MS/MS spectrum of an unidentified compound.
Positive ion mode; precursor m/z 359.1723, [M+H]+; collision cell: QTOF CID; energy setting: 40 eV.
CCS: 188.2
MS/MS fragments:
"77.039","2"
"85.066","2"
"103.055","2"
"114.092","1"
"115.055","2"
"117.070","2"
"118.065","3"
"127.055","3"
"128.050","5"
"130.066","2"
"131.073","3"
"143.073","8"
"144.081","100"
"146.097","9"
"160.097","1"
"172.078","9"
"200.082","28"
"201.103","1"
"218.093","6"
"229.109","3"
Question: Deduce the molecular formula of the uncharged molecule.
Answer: C18H22N4O4
Question: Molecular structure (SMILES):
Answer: c1ccccc1-n1nnc(CC(=O)N(CC(=O)O)C2CCOCC2)c1C
